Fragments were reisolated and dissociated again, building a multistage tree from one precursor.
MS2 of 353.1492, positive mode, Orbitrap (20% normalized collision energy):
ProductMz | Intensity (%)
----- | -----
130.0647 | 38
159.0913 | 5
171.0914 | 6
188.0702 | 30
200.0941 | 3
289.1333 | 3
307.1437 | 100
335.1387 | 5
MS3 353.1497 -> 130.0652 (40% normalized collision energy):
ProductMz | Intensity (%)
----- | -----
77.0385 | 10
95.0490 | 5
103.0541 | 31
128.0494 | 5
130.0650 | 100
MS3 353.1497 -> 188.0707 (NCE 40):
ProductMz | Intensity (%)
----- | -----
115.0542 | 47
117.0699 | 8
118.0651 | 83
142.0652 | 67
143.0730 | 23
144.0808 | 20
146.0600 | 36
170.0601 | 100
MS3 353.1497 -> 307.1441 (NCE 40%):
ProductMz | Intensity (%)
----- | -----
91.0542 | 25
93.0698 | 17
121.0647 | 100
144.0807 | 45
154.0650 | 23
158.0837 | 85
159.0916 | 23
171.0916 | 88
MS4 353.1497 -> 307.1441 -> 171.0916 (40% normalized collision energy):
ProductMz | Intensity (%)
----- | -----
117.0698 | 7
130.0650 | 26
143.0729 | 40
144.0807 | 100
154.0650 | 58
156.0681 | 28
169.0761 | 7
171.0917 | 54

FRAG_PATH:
C20H21N2O4+ -(C11H13NO4)-> C9H8N+
C20H21N2O4+ -(C9H11NO2)-> C11H10NO2+
C20H21N2O4+ -(CH2O2)-> C19H19N2O2+ -(C8H8O2)-> C11H11N2+
Adduct	[M+H]+
Formula	C20H20N2O4
Smiles	c1cccc(C)c1OCC(=O)NC(Cc1c[nH]c2ccccc12)C(=O)O
